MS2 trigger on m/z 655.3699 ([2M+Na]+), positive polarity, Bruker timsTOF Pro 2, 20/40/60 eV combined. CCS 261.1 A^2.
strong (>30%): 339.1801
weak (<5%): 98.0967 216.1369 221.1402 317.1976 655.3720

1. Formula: C17H24N4O2
2. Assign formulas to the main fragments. 339.1801 C17H24N4NaO2+
3. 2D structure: o1c(CC)ccc1C1CC(C)CCN1C(=O)Nc1cnn(C)c1
